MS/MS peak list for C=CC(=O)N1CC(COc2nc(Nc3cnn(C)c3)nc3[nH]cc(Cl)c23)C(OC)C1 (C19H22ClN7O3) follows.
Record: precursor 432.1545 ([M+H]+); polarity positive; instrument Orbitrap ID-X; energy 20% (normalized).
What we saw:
dominant [above 30% of base peak] at m/z 82.0651; 114.0913; 168.1020.
intermediate [5-30%] at m/z 136.0757; 225.1243; 265.0602; 432.1545.
minor [below 5%] at m/z 119.0855; 188.0820; 277.0601.
